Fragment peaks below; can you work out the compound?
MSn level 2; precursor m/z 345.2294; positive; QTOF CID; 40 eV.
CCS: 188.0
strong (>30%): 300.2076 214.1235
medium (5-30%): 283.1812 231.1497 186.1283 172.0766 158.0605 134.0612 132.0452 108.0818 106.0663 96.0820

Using [M+H]+, the arithmetic 345.2294 - 1.0073 gives 344.2221 Da for M.
Candidates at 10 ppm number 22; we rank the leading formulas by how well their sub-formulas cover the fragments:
C19H28N4O2 +2.6 ppm, 100%
C12H25FN10O +7.1 ppm, 90%
C9H26F2N10O2 +3.8 ppm, 81%
C14H26F2N8 -7.9 ppm, 79%
C10H30FN8O2P +2.3 ppm, 75%
Fragment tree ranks C19H28N4O2 first (+2.6 ppm, RDBE 8).
Major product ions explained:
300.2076 C18H26N3O+, loss of formamide (or NH3 + CO) (CH3NO)
283.1812 C18H23N2O+, loss of CH6N2O
214.1235 C14H16NO+, loss of C5H13N3O
186.1283 C13H16N+, loss of C6H13N3O2
96.0820 C6H10N+, loss of C13H19N3O2
Structural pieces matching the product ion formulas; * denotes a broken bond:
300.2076 *C1CCCN1Cc1cccc(NC(=O)C2CCCC(N)C2)c1
283.1812 *C1CCCC(C(=O)Nc2cccc(CN3CCCC3*)c2)C1
214.1235 *Cc1cccc(NC(=O)C2CCCC(*)C2)c1
96.0820 *C1CCCC(N)C1
We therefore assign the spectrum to NC(=O)C1CCCN1Cc1cccc(NC(=O)C2CCCC(N)C2)c1, a compound of formula C19H28N4O2.
